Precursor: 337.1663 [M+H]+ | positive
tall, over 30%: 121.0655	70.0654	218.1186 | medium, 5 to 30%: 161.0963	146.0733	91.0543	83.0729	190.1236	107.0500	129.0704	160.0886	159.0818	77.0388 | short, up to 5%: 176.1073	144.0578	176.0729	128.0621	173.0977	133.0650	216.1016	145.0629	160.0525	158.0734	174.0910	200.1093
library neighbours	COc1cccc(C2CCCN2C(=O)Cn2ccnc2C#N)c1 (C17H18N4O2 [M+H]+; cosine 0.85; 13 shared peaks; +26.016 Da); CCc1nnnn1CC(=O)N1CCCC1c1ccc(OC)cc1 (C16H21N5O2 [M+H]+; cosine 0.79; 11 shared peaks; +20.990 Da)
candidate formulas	C11H22ClFN8O (+0.3 ppm), C19H20N4O2 (+1.2 ppm), C15H25FO7 (+1.8 ppm), C11H25ClN8S (-6.3 ppm), C14H18F2N8 (-9.6 ppm); 45 CHNOPSFCl formulas within 10 ppm
formula	C19H20N4O2
fragments	218.1186 C13H16NO2+; 190.1236 C12H16NO+; 161.0963 C11H13O+; 121.0655 C8H9O+; 107.0500 C7H7O+; 91.0543 C7H7+; 83.0729 C5H9N+; 70.0654 C4H8N+
smiles	COc1ccc(C2CCCN2C(=O)Cn2nnc3ccccc32)cc1
instrument	Bruker timsTOF Pro 2
collision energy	40 eV
ccs	181.0
